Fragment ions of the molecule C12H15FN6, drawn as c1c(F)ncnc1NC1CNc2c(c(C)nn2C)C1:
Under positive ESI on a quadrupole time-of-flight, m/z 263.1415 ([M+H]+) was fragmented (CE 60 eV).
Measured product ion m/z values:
# Ion m/z, Int., Annotation
77.0395, 14, 
78.0348, 18, C5H4N+
79.0425, 17, 
80.0504, 30, C5H6N+
83.0615, 25, 
92.0502, 15, C6H6N+
95.0612, 15, C5H7N2+
106.0660, 49, C7H8N+
107.0612, 25, C6H7N2+
109.0769, 23, C6H9N2+
118.0531, 26, 
121.0771, 14, C7H9N2+
124.0882, 26, C6H10N3+
134.0724, 100, C7H8N3+
138.0469, 29, C6H5FN3+
150.1032, 24, C8H12N3+
